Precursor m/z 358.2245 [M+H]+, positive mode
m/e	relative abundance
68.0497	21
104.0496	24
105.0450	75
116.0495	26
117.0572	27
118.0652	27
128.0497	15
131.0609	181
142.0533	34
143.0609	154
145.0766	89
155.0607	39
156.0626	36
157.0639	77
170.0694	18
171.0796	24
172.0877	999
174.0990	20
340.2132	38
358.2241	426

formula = C19H27N5O2
neutral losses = H2O (water) to 340.2132
groups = amide, alcohol, tertiary amine, pyridine, piperidine, pyrazole
smiles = CN(C)C(=O)CC1(O)CCCN(Cc2cn(C)nc2-c2cccnc2)C1
instrument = Bruker timsTOF Pro 2
collision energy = stepped 20/40/60 eV
ccs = 183.1
